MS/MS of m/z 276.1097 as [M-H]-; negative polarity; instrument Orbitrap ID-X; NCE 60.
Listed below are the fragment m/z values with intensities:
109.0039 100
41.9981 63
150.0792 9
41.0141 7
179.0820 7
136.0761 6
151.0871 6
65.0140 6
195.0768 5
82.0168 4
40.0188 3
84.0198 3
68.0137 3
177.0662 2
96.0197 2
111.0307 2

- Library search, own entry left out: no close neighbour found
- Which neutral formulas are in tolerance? C9H19ClF3N3O (+0.4 ppm), C7H16ClN9O (+1.2 ppm), C12H15N5O3 (-1.9 ppm), C11H19NO7 (+3.0 ppm), C12H18ClF2N3 (+4.5 ppm); 9 CHNOPSFCl formulas within 5 ppm
- What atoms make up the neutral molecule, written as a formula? C12H15N5O3
- Major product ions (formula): 179.0820 C9H11N2O2-, 151.0871 C8H11N2O-, 136.0761 C8H10NO-, 109.0039 C4HN2O2-, 84.0198 C2H2N3O-, 65.0140 C3HN2-, 41.9981 CNO-, 40.0188 C2H2N-
- Enter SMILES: C(=O)(NCc1nc(=O)[nH][nH]1)c1coc(C2CCCC2)n1
